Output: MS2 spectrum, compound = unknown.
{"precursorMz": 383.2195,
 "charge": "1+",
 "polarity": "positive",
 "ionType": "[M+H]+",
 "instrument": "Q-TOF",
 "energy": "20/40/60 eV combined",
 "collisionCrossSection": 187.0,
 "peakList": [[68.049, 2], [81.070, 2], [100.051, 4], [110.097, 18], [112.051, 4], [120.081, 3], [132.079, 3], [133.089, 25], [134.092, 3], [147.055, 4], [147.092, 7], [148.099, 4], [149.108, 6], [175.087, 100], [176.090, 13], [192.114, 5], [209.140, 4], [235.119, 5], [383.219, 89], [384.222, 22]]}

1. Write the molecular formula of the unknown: C20H26N6O2
2. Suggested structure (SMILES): Cn1c(C2C(C3CC3)CCN2C(=O)NCc2ccnc(C3CC3)c2)n[nH]c1=O
